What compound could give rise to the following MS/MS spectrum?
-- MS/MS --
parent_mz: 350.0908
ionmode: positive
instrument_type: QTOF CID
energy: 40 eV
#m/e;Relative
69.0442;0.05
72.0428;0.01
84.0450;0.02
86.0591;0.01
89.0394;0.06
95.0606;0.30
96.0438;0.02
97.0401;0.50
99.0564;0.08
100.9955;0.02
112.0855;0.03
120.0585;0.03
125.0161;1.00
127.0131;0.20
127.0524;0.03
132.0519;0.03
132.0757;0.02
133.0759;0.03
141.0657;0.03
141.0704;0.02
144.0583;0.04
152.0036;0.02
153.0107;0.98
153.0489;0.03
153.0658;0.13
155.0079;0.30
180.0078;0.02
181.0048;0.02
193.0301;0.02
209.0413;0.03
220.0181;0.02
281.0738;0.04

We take [M+H]+, so the intact neutral weighs 350.0908 - 1.0073 = 349.0835 Da.
Accurate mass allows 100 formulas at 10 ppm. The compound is C16H16ClN3O4 (+1.7 ppm, 10 rings plus double bonds).
Proposed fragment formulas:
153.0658 C7H9N2O2+, loss of C9H8ClNO2
153.0107 C8H6ClO+, loss of C8H11N3O3
125.0161 C7H6Cl+, loss of C9H11N3O4; chlorobenzyl
99.0564 C4H7N2O+, loss of C12H10ClNO3
97.0401 C4H5N2O+, loss of C12H12ClNO3
95.0606 C5H7N2+, loss of C11H10ClNO4
89.0394 C7H5+, loss of C9H12ClN3O4
Explained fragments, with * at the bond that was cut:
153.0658 *CC(C*)OCc1nc(C)no1
153.0107 *C1Cc2cc(Cl)ccc2O1
125.0161 *Cc1cc(Cl)ccc1*
99.0564 *Cc1nc(C)no1
The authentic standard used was 5-({[1-(5-chloro-2,3-dihydro-1-benzofuran-2-carbonyl)azetidin-3-yl]oxy}methyl)-3-methyl-1,2,4-oxadiazole, C16H16ClN3O4, SMILES Cc1noc(COC2CN(C(=O)C3Cc4cc(Cl)ccc4O3)C2)n1.
